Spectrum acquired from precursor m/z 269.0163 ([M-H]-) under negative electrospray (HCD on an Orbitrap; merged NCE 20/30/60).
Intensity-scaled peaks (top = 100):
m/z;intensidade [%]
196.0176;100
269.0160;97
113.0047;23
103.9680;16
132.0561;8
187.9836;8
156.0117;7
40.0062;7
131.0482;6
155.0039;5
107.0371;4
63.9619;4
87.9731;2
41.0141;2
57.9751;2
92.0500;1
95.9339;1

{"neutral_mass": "270.0245", "precursor_ion": "C9H9N4O2S2-", "formula": "C9H10N4O2S2", "class": "Benzenoids > Benzene and substituted derivatives > Benzenesulfonamides", "smiles": "Cc1nnc(NS(=O)(=O)c2ccc(N)cc2)s1", "name": "sulfamethizole"}
